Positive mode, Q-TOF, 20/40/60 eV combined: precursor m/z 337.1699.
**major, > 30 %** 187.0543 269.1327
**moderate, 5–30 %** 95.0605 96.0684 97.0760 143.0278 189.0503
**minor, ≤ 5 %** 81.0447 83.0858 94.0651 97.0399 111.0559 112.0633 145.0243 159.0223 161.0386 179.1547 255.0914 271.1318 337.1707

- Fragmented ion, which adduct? [M+H]+
- Based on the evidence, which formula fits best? C16H24N4O2S
- Functional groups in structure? imidazole; pyrazole
- Inferred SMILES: Cc1nc(S(=O)(=O)CCn2cccn2)n(C2CCCCC2)c1C
